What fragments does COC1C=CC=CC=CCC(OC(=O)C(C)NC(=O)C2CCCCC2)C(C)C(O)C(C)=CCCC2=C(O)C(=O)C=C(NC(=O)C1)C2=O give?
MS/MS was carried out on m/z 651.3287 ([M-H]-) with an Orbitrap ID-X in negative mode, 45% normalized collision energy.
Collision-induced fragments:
88.040:53[C3H6NO2-] 150.020:45 151.027:31 152.035:14 177.007:10 178.014:11 198.113:100[C10H16NO3-] 234.076:71 235.084:9 261.063:12 420.179:11 452.205:14[C26H30NO6-]
